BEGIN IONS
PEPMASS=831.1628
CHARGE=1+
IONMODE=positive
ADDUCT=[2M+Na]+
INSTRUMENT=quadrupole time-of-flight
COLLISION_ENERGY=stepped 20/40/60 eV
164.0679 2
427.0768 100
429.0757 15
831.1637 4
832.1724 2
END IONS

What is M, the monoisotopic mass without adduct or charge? 404.0864. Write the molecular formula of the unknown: C19H20N2O4S2. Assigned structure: COC(=O)C1CCN(C(=O)COc2cc3sc(C)nc3c3sccc23)CC1.
